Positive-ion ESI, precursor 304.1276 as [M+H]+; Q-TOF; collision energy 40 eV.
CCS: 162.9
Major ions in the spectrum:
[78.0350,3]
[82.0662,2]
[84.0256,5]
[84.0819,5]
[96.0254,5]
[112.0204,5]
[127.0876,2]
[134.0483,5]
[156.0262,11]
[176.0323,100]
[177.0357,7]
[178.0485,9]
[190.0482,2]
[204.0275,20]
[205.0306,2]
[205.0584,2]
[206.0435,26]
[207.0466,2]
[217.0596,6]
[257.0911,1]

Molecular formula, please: C13H16F3N3O2. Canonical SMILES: NCC1CCN(C(=O)c2ncccc2OCC(F)(F)F)C1.
